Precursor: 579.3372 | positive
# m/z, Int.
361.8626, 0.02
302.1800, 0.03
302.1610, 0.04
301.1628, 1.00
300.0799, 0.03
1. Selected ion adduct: [2M+Na]+
2. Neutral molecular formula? C14H22N4O2
3. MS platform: Bruker timsTOF Pro 2
4. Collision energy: 20/40/60 eV combined
5. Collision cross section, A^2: 230.5
